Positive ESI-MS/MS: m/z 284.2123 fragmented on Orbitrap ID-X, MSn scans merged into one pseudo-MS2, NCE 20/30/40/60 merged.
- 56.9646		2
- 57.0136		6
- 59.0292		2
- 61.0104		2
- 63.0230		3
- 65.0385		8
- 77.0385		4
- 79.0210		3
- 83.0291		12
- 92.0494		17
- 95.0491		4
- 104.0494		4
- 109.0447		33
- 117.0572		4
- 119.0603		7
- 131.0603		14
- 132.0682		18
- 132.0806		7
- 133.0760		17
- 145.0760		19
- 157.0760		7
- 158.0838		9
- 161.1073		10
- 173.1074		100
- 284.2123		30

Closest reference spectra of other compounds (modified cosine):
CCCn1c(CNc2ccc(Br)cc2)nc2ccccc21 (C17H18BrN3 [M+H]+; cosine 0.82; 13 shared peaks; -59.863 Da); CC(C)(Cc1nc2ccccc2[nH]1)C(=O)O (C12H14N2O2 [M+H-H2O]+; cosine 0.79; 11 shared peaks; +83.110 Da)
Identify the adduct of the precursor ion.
[M+H-H2O]+
Empirical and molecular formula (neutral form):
C18H27N3O
Interpreted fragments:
173.1074 C11H13N2+, 161.1073 C10H13N2+, 158.0838 C10H10N2+, 145.0760 C9H9N2+, 133.0760 C8H9N2+, 132.0682 C8H8N2+, 131.0603 C8H7N2+, 65.0385 C5H5+
Give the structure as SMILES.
CCCn1c(CNCC2(O)CCCCC2)nc2ccccc21
